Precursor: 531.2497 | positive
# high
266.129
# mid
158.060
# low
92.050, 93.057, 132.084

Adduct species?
[2M+H]+
Monoisotopic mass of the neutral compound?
265.1215
What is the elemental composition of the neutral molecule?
C16H15N3O
Major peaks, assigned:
266.129 C16H16N3O+; 158.060 C10H8NO+
Proposed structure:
Cn1ccc2cc(C(=O)NCc3ccncc3)ccc21
So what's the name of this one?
1-methyl-N-[(pyridin-4-yl)methyl]-1H-indole-5-carboxamide
MS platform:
Bruker timsTOF Pro 2
Energy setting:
stepped 20/40/60 eV
Collision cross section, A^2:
243.5
